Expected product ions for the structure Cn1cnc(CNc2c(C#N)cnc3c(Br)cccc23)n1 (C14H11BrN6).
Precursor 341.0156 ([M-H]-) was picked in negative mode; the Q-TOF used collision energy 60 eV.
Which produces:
166.0411: 100
90.0098: 99
78.9198: 85
243.9528: 30
164.0242: 14
165.0329: 13
139.0284: 12
